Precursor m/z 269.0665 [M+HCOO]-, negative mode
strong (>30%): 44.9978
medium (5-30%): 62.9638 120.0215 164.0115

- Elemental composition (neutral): C11H12O5
- Fragmentation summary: 164.0115 C8H4O4-; 120.0215 C7H4O2-; 44.9978 CHO2-
- Which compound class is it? Organoheterocyclic compounds > Benzopyrans > 2-benzopyrans
- Give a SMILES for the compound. c1c(OC)cc(O)c2c1C(O)C(C)OC2=O
- Instrument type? Orbitrap ID-X
- Collision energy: NCE 60
